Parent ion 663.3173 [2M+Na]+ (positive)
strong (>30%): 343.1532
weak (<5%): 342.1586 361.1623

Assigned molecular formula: C19H20N4O. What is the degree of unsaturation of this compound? 12. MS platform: Bruker timsTOF Pro 2. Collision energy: 40 eV. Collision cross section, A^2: 270.0.
